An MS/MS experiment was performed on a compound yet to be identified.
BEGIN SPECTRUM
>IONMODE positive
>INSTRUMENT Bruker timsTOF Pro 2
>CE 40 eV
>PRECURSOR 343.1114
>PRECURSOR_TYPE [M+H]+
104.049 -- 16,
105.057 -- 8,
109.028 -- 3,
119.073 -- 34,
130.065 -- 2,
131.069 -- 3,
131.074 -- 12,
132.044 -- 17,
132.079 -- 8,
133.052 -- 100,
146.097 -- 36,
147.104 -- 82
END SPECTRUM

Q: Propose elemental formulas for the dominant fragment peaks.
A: 147.104 C10H13N+, 146.097 C10H12N+, 133.052 C8H7NO+, 132.079 C9H10N+, 132.044 C8H6NO+, 131.074 C9H9N+, 119.073 C8H9N+, 104.049 C7H6N+
Q: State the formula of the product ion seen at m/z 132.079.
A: C9H10N+
Q: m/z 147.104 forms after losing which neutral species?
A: C8H6NO3S
Q: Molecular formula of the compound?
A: C18H18N2O3S
Q: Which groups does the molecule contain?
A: lactam; aniline nitrogen; sulfonamide; benzene ring
Q: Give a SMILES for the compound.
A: c1(NS(=O)(=O)c2ccc3c(c2)CC(=O)N3)cccc2c1CCCC2
